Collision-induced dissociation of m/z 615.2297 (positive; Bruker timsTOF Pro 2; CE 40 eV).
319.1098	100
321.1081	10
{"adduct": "[2M+Na]+", "neutral_mass": "296.1195", "formula": "C14H20N2O3S"}
